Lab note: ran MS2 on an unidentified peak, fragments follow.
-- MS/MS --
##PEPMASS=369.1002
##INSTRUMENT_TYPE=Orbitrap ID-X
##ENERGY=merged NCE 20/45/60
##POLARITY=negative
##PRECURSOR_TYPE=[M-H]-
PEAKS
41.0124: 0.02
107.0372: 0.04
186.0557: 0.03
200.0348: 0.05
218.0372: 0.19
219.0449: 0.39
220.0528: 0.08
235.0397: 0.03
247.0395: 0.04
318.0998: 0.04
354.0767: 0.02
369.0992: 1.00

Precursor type [M-H]-; M(neutral) = 369.1002 + 1.0073 = 370.1075 Da.
Mass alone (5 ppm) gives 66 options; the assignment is C20H19ClN2O3, error -2.5 ppm, RDBE 12.
Fragment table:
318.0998 C19H14N2O3-, loss of CH4Cl
220.0528 C12H11ClNO-, loss of C8H7NO2
218.0372 C12H9ClNO-, loss of C8H9NO2
Annotation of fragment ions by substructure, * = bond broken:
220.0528 *c1ccc(NC2=C(C)C(=O)CC2)c(Cl)c1
218.0372 *c1ccc(NC2=C(C)C(=O)CC2)c(Cl)c1
Final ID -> c1cc(NC(=O)c2ccc(NC3=C(C)C(=O)CC3)c(Cl)c2)ccc1OC | C20H19ClN2O3
What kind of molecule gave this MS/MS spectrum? Anilides
